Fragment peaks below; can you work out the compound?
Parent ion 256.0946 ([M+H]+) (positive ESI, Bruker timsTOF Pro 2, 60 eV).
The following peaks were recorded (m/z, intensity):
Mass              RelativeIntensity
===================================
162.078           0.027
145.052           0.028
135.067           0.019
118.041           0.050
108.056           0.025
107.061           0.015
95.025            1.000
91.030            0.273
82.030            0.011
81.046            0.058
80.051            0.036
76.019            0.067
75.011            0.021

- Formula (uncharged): C11H9N7O
- Output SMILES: O=C(Nc1ccc(-n2cncn2)cn1)c1cc[nH]n1
